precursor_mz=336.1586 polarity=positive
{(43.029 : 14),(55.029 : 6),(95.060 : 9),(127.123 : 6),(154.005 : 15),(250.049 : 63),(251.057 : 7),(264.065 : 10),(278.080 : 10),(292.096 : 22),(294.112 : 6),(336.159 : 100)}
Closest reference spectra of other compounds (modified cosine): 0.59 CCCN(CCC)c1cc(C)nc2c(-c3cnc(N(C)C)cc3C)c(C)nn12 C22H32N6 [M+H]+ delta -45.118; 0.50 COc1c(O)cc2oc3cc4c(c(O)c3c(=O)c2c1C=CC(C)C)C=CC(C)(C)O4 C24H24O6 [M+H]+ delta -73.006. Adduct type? [M+NH4]+. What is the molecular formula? C21H18O3. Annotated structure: O=C(OCc1ccccc1)c1cccc(OCc2ccccc2)c1. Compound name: benzyl 3-(benzyloxy)benzoate. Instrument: Orbitrap ID-X, MSn scans merged into one pseudo-MS2. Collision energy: merged NCE 20/40/45/60.
